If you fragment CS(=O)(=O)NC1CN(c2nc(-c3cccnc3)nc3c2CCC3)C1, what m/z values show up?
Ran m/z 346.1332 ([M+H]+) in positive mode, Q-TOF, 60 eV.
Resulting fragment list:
mz: [225.114,121.076,94.065,196.087,239.129,211.100,210.095,107.061,197.093,223.098,80.049,198.102,105.045,79.042,252.125]
rel_int: [100.0,33.6,17.9,16.7,14.2,11.9,9.4,9.2,8.9,7.2,6.6,6.6,6.6,5.8,5.1]
